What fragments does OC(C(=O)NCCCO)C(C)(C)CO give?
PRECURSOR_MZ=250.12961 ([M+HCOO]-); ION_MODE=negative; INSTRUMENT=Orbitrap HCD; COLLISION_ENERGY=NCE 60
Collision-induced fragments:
[41.99811,12] (CNO-)
[44.01375,20] (CH2NO-)
[44.99776,100]
[55.01846,18] (C3H3O-)
[71.04976,69] (C4H7O-)
[72.04500,51] (C3H6NO-)
[74.06066,34] (C3H8NO-)
[102.05562,14] (C4H8NO2-)
